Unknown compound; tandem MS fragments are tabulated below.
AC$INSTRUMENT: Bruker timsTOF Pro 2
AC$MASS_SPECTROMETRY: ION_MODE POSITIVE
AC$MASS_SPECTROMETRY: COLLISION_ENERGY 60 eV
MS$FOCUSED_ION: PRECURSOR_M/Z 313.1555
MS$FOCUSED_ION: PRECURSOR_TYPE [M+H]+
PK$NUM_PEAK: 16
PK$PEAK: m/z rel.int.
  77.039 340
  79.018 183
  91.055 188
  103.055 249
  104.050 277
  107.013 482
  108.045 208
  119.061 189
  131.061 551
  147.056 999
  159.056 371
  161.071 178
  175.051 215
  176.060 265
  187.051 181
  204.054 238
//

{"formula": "C18H20N2O3", "smiles": "O=c1ccc(-c2ccc3c(c2)OCCCO3)nn1CC1CCC1", "name": "2-(cyclobutylmethyl)-6-(3,4-dihydro-2H-1,5-benzodioxepin-7-yl)-2,3-dihydropyridazin-3-one"}
